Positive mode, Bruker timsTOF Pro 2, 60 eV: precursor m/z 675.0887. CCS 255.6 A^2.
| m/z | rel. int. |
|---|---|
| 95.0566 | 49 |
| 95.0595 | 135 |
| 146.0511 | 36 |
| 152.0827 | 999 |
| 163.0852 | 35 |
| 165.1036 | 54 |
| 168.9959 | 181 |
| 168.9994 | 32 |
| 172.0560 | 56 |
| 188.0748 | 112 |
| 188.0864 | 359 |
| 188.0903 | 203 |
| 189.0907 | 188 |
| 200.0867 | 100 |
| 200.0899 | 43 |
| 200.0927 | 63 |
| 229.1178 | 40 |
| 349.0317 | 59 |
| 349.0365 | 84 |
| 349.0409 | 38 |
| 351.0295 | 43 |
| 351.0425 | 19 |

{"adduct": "[2M+Na]+", "formula": "C14H15ClN2O3S", "fragments": "188.0748 C8H14NO2S+, 168.9959 C7H5O3S+", "smiles": "O(C)c1cc(C)c(Cl)cc1S(=O)(=O)NCc1ccccn1", "name": "5-chloro-2-methoxy-4-methyl-N-[(pyridin-2-yl)methyl]benzene-1-sulfonamide"}
